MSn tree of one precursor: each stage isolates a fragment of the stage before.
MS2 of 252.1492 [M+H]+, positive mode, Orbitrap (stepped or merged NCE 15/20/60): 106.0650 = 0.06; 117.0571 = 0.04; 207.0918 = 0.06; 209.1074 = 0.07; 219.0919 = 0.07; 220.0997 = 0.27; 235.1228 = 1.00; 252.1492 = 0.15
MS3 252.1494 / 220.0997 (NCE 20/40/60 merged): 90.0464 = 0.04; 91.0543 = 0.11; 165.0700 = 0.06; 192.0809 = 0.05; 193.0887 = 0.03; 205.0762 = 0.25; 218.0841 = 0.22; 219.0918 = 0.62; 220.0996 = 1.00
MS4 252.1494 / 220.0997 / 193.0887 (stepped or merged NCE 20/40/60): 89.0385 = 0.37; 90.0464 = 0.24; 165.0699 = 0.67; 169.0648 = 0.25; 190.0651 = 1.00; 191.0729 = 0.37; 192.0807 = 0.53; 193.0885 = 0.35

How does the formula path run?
C16H18N3+, minus CH6N gives C15H12N2+, minus CHN gives C14H11N+
Candidate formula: C16H17N3. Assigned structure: Cc1cccc2nc(C(C)N)n(-c3ccccc3)c12. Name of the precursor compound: (R)-1-(7-METHYL-1-PHENYL-1H-BENZO[D]IMIDAZOL-2-YL)ETHANAMINE.
